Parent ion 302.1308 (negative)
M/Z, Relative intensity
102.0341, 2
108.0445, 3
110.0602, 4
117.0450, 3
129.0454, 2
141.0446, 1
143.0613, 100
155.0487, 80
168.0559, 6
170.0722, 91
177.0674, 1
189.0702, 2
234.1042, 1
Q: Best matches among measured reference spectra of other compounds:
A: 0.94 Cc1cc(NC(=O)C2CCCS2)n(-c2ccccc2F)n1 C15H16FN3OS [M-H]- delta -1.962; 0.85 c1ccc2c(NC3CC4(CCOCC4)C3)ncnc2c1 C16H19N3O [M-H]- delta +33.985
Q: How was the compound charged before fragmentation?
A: [M-H]-
Q: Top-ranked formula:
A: C16H18FN3O2
Q: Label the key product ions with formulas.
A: 170.0722 C10H8N3-, 168.0559 C10H6N3-, 143.0613 C9H7N2-
Q: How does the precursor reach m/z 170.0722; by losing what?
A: C6H9FO2
Q: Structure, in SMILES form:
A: Cc1cc(NC(=O)C2CCOCC2)n(-c2ccccc2F)n1
Q: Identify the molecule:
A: N-[1-(2-fluorophenyl)-3-methyl-1H-pyrazol-5-yl]oxane-4-carboxamide
Q: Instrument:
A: Bruker timsTOF Pro 2
Q: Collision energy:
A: 40 eV
Q: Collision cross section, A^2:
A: 184.7
